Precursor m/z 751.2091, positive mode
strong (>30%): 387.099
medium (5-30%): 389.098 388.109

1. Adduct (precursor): [2M+Na]+
2. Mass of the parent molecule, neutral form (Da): 364.1093
3. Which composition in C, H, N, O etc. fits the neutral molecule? C17H20N2O5S
4. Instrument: Bruker timsTOF Pro 2
5. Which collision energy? 20 eV
6. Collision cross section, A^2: 264.2
